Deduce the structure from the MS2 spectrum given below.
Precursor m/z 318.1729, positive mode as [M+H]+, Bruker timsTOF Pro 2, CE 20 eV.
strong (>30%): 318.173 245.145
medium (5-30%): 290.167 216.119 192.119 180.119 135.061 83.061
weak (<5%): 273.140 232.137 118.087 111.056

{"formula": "C16H20FN5O", "groups": "amide; tertiary amine; benzene ring; piperidine; aryl fluoride", "smiles": "NC(=O)Cn1cc(CN2CCCCC2c2ccc(F)cc2)nn1"}
